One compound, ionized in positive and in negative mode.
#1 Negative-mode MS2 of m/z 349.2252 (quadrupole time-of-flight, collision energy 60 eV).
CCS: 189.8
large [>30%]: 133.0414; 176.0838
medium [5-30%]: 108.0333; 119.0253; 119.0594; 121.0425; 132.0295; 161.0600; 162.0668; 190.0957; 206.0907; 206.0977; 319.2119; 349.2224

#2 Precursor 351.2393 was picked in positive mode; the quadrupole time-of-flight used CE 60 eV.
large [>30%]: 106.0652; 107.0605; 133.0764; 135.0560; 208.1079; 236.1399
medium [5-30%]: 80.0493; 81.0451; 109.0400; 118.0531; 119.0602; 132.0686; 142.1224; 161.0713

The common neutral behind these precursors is 350.2325 from 349.2252 as [M-H]-; 350.2320 from 351.2393 as [M+H]+.
- Which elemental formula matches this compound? C18H30N4O3
- Fragment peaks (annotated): from the [M-H]- precursor, 319.2119 C17H27N4O2-, 176.0838 C9H10N3O-, 162.0668 C8H8N3O-, 133.0414 C7H5N2O-, 121.0425 C6H5N2O-
- Tentative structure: CC1CN(CCN(C)C(=O)c2c[nH]nc2C2CCOCC2)CC(C)O1
